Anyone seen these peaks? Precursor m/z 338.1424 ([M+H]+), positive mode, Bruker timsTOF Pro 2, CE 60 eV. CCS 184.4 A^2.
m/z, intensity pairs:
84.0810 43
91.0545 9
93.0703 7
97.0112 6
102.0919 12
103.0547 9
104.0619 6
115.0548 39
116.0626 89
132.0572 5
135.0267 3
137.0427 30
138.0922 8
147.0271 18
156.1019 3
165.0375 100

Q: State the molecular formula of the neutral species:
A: C17H23NO4S
Q: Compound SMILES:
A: O=C(CCS(=O)(=O)c1ccc2c(c1)CCC2)N1CCC(O)CC1
